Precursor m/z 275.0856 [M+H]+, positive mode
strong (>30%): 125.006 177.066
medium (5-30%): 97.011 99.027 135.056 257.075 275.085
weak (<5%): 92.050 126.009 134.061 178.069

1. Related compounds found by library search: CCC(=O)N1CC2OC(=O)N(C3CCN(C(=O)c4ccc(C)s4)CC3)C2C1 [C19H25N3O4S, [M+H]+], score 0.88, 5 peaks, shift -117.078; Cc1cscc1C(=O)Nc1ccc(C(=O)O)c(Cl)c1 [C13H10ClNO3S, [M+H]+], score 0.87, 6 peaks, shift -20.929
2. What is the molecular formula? C14H14N2O2S
3. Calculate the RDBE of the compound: 9
4. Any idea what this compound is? N-(3-acetamidophenyl)-3-methylthiophene-2-carboxamide
5. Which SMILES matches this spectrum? CC(=O)Nc1cccc(NC(=O)c2sccc2C)c1
6. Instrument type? Bruker timsTOF Pro 2
7. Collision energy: stepped 20/40/60 eV
8. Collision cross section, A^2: 160.5
